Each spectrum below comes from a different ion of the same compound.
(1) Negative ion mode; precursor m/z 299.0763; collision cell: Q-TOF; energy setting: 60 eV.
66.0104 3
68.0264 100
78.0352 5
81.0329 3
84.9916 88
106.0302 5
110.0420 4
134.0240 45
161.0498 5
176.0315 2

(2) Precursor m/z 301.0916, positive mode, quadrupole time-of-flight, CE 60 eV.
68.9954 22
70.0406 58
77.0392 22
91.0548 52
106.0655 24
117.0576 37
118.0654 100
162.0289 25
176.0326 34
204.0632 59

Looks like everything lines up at 300.0836 from 299.0763 as [M-H]-, 300.0843 from 301.0916 as [M+H]+ neutral.
1. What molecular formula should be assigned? C12H11F3N4O2
2. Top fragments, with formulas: from the [M-H]- precursor, 134.0240 C7H4NO2-, 106.0302 C6H4NO-, 84.9916 CF3O-, 78.0352 C5H4N-, 68.0264 C2H2N3-
3. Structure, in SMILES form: CC(C(=O)Nc1ccc(OC(F)(F)F)cc1)n1cncn1
